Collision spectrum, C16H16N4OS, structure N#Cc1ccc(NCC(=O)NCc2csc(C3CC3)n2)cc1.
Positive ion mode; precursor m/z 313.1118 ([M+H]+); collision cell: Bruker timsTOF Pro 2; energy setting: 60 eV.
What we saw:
abundant, above 30% of base peak: 70.9955,102.0343 [C7H4N+],104.0498 [C7H6N+],131.0607 [C8H7N2+],138.0376 [C7H8NS+] | less abundant, 5-30%: 68.0501,77.0392 [C6H5+],130.0420 | low abundance, below 5%: 75.0233 [C6H3+],123.0141 [C6H5NS+],129.0452 [C8H5N2+]
Collision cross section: 177.0
